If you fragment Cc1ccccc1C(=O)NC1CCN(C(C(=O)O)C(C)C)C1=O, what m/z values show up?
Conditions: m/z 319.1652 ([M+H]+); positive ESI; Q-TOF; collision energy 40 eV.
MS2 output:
# Mass  Abundance
84.0814  5
91.0548  61
110.0965  3
112.1126  7
119.0501  100
138.0925  4
CCS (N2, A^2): 177.1
